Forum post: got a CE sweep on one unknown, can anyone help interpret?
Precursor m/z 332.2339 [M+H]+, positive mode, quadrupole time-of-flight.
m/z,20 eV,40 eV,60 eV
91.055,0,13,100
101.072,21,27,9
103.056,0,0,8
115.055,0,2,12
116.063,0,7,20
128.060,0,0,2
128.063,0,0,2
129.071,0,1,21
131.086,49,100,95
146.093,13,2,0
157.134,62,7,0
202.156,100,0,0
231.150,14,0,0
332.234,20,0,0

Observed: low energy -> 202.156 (C9H20N3O2+) base peak; high energy -> 91.055 (C7H7+) base peak.
1. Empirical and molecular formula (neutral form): C19H29N3O2
2. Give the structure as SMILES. CN(CC(=O)NC1CCCc2ccccc21)CC(=O)NC(C)(C)C
